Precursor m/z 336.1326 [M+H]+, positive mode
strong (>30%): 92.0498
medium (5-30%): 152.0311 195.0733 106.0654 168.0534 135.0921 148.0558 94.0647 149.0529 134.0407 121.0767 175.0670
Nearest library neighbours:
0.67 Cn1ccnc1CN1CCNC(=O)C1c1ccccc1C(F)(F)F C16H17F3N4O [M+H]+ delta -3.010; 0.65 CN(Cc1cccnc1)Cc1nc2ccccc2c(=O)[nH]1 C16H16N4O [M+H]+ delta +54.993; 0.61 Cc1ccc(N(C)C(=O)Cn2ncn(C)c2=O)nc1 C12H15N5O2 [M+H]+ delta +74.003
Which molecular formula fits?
C17H16F3N3O
Structure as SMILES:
O=C1NCCN(Cc2ccccn2)C1c1ccccc1C(F)(F)F
Instrument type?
Bruker timsTOF Pro 2
Energy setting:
60 eV
Collision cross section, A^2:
168.1
